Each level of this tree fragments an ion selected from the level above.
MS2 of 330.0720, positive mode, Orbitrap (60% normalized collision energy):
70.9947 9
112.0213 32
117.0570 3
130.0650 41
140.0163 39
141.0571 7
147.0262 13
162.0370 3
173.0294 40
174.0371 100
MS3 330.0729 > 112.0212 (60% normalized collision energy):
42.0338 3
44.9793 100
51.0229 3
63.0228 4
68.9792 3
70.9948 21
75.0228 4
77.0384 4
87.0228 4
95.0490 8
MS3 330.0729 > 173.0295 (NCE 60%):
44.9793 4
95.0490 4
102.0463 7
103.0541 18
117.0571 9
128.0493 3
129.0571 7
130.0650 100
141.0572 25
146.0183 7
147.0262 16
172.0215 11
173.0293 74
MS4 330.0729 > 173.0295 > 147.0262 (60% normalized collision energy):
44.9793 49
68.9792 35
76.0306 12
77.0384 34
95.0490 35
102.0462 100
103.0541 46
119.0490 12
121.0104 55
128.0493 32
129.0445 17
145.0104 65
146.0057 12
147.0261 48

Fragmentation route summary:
C16H16N3OS2+ -(C11H10N2OS)-> C5H6NS+
C16H16N3OS2+ -(C6H9N2OS)-> C10H7NS+ -(CN)-> C9H7S+
Adduct	[M+H]+
Formula	C16H15N3OS2
Smiles	Cc1nc(C)c(C(=O)NCc2cccnc2-c2cccs2)s1
